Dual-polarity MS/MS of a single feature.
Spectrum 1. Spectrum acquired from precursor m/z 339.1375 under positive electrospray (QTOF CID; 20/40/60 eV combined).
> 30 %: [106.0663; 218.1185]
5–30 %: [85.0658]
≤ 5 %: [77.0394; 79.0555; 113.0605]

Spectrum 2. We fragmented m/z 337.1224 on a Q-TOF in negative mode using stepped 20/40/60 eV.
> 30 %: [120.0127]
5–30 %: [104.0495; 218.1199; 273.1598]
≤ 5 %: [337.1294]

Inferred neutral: 338.1302 from 339.1375 as [M+H]+, 338.1297 from 337.1224 as [M-H]-
Molecular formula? C16H22N2O4S
Major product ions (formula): from the [M-H]- precursor, 218.1199 C13H16NO2-, 120.0127 C3H6NO2S-, 104.0495 C7H6N-
Report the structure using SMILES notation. C=CCNS(=O)(=O)Cc1ccc(NC(=O)C2CCOCC2)cc1
